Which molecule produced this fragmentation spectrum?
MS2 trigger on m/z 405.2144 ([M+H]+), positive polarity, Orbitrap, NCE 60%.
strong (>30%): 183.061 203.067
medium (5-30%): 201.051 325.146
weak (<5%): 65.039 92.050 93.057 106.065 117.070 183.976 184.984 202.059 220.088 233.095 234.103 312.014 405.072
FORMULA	C26H26F2N2
RDBE	14
CLASS	Diphenylmethanes
GROUPS	tertiary amine, benzene ring, piperazine, aryl fluoride
SMILES	Fc1ccc(C(c2ccc(F)cc2)N2CCN(CC=Cc3ccccc3)CC2)cc1
NAME	flunarizine
